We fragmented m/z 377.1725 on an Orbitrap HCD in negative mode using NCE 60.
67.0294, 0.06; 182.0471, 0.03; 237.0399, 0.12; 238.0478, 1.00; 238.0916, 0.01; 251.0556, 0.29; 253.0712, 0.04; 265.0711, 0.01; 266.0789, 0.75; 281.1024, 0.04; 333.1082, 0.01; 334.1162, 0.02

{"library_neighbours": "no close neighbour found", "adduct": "[M-H]-", "neutral_mass": "378.1804", "formula": "C20H22N6O2", "fragments": "281.1024 C15H13N4O2-; 266.0789 C14H10N4O2-; 253.0712 C13H9N4O2-; 251.0556 C13H7N4O2-; 67.0294 C3H3N2-", "smiles": "CCn1nccc1C(=O)Nc1cc(-c2cc3c(OC)cccc3n2CC)[nH]n1"}
